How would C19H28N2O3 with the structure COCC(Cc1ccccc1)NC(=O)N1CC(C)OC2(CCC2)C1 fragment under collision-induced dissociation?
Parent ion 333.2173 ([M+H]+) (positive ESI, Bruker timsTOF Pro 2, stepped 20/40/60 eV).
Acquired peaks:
84.0452:49 85.0656:199 91.0551:64 114.0923:38 115.0547:24 117.0709:78 124.1131:81 142.1233:517 168.1029:85 301.1920:530 333.2176:999
